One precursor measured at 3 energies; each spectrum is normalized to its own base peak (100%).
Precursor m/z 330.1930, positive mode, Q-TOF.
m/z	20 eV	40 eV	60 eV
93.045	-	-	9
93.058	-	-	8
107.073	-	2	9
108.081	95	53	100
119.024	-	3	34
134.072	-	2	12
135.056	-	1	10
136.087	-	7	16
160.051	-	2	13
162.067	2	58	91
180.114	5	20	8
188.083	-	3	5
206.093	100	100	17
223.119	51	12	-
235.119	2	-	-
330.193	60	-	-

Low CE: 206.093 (C10H12N3O2+) most intense. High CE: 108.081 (C7H10N+) most intense.
adduct	[M+H]+
formula	C17H23N5O2
smiles	Cc1ccc(CNC(=O)Nc2ccc(N3CCOCC3)nc2)n1C
